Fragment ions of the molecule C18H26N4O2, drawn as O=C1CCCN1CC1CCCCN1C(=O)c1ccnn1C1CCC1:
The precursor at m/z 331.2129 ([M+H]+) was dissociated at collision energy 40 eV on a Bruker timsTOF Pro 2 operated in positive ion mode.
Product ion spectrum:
m/z,Abund
81.0704,3
95.0246,34
98.0608,10
98.0970,10
107.0612,3
121.0768,6
124.0514,5
149.0719,29
165.1394,100
166.1235,2
174.1032,2
183.1502,14
192.1139,86
218.1291,4
246.1615,18
CCS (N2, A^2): 178.9
